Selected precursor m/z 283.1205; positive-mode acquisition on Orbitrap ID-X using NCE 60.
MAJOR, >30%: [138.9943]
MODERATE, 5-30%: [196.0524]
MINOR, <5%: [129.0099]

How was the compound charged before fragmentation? [M+H]+. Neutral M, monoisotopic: 282.1135. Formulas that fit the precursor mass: C14H19ClN2O2 (-1.0 ppm), C12H15FN4O3 (+1.4 ppm), C12H23FO2S2 (+3.1 ppm), C7H19ClN8S (-3.4 ppm), C10H20FN2O4P (-4.4 ppm); 12 CHNOPSFCl formulas within 5 ppm. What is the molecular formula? C14H19ClN2O2. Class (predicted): Benzenoids > Benzene and substituted derivatives > Benzoic acids and derivatives. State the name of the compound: Eprobemide. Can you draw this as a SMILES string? O=C(NCCCN1CCOCC1)c1ccc(Cl)cc1.
